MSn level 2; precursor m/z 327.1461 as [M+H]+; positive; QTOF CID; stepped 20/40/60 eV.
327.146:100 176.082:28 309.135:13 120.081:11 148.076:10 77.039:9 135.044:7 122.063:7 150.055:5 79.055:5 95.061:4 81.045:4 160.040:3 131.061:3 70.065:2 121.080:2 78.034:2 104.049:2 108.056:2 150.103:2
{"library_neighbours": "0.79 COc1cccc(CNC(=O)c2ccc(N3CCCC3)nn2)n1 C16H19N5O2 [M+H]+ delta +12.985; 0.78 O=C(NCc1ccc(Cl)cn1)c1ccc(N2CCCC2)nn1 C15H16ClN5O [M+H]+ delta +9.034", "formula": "C17H18N4O3", "precursor_ion": "C17H19N4O3+", "fragments": "309.135 C17H17N4O2+, 176.082 C9H10N3O+, 120.081 C8H10N+", "diagnostic_ions": "77.039 = phenyl; 70.065 = pyrrolinium (proline/pyrrolidine immonium)", "smiles": "Cc1cc(NC(=O)c2ccc(N3CCCC3)nn2)ccc1C(=O)O", "name": "2-methyl-4-[6-(pyrrolidin-1-yl)pyridazine-3-amido]benzoic acid"}
